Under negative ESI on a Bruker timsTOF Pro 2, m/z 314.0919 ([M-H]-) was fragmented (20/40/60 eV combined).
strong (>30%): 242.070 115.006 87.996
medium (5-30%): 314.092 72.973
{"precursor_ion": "C13H17ClN3O4-", "formula": "C13H18ClN3O4", "smiles": "Clc1cnn(C)c1C(=O)N(CCC(=O)O)CC1CCCO1"}
